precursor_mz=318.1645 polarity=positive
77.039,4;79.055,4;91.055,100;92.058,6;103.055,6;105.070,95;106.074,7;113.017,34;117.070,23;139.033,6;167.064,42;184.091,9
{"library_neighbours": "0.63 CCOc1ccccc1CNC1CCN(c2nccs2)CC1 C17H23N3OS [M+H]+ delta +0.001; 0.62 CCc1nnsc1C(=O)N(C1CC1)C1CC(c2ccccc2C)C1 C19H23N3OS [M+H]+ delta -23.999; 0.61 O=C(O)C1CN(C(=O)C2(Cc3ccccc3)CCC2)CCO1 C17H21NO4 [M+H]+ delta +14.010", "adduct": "[M+H]+", "formula": "C17H23N3OS", "fragments": "184.091 C8H14N3S+, 167.064 C8H11N2S+, 139.033 C6H7N2S+, 117.070 C9H9+, 113.017 C4H5N2S+, 105.070 C8H9+, 103.055 C8H7+, 91.055 C7H7+", "smiles": "OCCC(NC1CCN(c2nccs2)CC1)c1ccccc1", "instrument": "Bruker timsTOF Pro 2", "collision_energy": "40 eV"}
